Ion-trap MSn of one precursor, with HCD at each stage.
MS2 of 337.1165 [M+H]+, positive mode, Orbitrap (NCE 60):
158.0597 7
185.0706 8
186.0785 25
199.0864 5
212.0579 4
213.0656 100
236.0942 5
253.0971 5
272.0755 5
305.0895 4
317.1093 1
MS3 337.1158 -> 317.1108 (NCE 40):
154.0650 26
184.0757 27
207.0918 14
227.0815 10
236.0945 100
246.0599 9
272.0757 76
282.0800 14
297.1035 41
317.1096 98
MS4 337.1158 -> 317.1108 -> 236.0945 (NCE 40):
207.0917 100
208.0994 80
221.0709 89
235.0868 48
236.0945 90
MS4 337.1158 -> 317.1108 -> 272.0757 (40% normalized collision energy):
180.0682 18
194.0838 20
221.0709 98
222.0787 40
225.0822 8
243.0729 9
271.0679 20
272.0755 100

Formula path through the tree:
C17H16F3N2O2+ -(FH)-> C17H15F2N2O2+ -(C2H3F2O)-> C15H12N2O+
C17H16F3N2O2+ -(FH)-> C17H15F2N2O2+ -(C2H5O)-> C15H10F2N2O+
1. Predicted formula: C17H15F3N2O2
2. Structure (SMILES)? COc1ccc(-c2cccnc2)cc1NC(=O)C1(C(F)(F)F)CC1
